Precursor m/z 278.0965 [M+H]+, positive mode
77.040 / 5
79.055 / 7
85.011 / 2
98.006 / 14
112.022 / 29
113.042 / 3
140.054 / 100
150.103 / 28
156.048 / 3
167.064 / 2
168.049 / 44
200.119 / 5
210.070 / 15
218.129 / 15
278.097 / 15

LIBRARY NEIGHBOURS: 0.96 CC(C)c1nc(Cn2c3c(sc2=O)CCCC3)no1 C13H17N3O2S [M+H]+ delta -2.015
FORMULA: C13H15N3O2S
GROUPS: thiazole
SMILES: O=c1sc2c(n1Cc1noc(C3CC3)n1)CCCC2
INSTRUMENT: Bruker timsTOF Pro 2
COLLISION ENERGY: 20/40/60 eV combined
CCS: 160.1
